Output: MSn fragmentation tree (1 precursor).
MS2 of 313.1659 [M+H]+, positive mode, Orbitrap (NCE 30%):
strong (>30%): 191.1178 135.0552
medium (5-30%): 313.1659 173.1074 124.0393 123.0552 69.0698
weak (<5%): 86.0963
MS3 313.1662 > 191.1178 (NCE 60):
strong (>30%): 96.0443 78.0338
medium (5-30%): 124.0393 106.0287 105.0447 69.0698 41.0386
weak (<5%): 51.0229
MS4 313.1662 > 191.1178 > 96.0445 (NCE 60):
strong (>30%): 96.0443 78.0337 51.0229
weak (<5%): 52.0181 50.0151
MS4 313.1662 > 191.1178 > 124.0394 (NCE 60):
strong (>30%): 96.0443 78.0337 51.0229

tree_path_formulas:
C17H21N4O2+ -(C6H6N2O)-> C11H15N2O+ -(C6H9N)-> C5H6NO+
- Which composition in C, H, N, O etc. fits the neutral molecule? C17H20N4O2
- Give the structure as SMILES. O=C(NCCCCCNC(=O)c1ccccn1)c1ccccn1
- What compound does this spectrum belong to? N,N'-pentane-1,5-diyldipyridine-2-carboxamide
